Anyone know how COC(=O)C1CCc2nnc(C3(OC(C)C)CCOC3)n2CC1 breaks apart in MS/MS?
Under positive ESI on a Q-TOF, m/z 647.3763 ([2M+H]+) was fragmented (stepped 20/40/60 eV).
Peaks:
[324.193, 1.00],[264.135, 0.22],[196.109, 0.07],[236.104, 0.03],[236.140, 0.03],[282.146, 0.02]
CCS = 262.2
